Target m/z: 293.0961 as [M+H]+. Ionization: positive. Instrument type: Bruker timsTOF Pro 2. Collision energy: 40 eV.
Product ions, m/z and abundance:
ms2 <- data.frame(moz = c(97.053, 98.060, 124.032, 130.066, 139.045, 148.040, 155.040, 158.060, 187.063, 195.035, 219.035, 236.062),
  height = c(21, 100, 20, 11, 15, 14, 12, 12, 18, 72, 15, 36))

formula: C14H16N2O3S
groups: amide, methoxy, thioether, benzene ring
smiles: COc1cc(SC)ccc1NC(=O)c1oc(C)nc1C
